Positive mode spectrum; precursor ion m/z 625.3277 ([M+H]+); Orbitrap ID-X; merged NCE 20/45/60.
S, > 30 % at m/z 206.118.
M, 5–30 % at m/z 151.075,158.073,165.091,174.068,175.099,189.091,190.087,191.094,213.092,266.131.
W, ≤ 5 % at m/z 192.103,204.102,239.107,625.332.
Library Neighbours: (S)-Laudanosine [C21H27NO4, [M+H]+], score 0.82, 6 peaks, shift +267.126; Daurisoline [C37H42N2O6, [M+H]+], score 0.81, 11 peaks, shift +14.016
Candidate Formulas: C38H44N2O6 (+0.8 ppm), C28H53N2O9PS (-0.8 ppm), C32H45FN8S2 (+1.9 ppm), C23H51ClFN6O8P (+4.1 ppm); 248 CHNOPSFCl formulas within 5 ppm
Formula: C38H44N2O6
Precursor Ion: C38H45N2O6+
Fragments: 206.118 C12H16NO2+; 190.087 C11H12NO2+; 189.091 C12H13O2+; 175.099 C11H13NO+; 165.091 C10H13O2+
Class: Benzylisoquinolines
Name: Dauricine
Smiles: COc1cc2c(cc1OC)C(Cc1ccc(Oc3cc(CC4c5cc(OC)c(OC)cc5CCN4C)ccc3O)cc1)N(C)CC2
Main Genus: Menispermum
